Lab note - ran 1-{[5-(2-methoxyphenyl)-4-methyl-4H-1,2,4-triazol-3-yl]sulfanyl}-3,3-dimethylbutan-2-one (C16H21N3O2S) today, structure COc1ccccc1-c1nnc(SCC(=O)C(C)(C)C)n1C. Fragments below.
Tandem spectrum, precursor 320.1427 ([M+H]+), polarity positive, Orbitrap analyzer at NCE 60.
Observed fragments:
220.0537 1.00, 222.0695 0.64, 234.0690 0.43, 190.0430 0.40, 221.0614 0.36, 207.0454 0.31, 134.0594 0.29, 144.0678 0.25
